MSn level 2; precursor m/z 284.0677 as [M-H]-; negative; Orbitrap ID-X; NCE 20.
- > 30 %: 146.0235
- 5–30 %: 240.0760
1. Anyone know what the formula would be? C14H11N3O4
2. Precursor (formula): C14H10N3O4-
3. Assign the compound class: Organic acids and derivatives > Carboxylic acids and derivatives > Amino acids, peptides, and analogues
4. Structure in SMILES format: O=C(O)C(Cc1cnc[nH]1)N1C(=O)c2ccccc2C1=O
5. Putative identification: phathalic-anhydride L-histidine
